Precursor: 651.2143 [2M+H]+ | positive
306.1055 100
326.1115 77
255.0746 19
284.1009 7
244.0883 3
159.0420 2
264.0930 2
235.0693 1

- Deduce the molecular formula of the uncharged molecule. C15H14F3N3O2
- Report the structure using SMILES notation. CC(=O)N1CC(c2nc(Cc3cccc(C(F)(F)F)c3)no2)C1
- Which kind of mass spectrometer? Bruker timsTOF Pro 2
- Collision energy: 40 eV
- Collision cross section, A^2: 237.2
